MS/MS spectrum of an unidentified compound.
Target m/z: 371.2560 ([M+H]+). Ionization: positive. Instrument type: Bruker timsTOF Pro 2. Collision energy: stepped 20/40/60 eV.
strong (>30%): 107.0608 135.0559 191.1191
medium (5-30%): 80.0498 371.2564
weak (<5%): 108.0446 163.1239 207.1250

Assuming [M+H]+, subtracting the adduct gives 371.2560 - 1.0073 = 370.2487 Da for the neutral.
Only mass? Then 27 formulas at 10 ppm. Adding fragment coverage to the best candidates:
C17H31FN6O2 -1.4 ppm, 100%
C20H30N6O +1.7 ppm, 100%
C18H35N4O2P -2.8 ppm, 100%
C17H34N6OS -7.4 ppm, 100%
Coverage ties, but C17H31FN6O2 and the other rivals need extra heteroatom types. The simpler C20H30N6O is right (+1.7 ppm; RDBE 9).
Going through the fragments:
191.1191 C11H15N2O+, loss of C9H16N4
163.1239 C10H15N2+, loss of C10H16N4O
135.0559 C7H7N2O+, loss of C13H24N4
107.0608 C6H7N2+, loss of C14H24N4O
80.0498 C5H6N+, loss of C15H25N5O
Match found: C20H30N6O / CCc1nc(C2CCN(C(=O)c3cnn(C(C)CC)c3C3CC3)CC2)n[nH]1
